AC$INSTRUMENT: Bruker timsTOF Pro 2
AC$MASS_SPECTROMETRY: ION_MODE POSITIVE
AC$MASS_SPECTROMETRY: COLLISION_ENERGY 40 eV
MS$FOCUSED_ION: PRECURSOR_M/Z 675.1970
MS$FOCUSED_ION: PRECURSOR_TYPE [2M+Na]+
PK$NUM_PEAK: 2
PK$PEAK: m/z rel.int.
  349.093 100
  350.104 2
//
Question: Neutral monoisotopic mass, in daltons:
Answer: 326.1033
Question: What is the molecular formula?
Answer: C15H19ClN2O4
